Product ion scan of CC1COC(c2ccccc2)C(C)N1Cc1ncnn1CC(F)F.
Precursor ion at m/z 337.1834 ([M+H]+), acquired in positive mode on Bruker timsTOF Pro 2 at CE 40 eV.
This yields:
204.1390 100 (C13H18NO+); 174.1286 30; 105.0708 19; 91.0553 13; 117.0708 8; 146.0973 6; 119.0864 3; 134.0533 3 (C4H6F2N3+); 129.0708 3; 132.0815 3; 115.0552 2
CCS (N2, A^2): 176.5
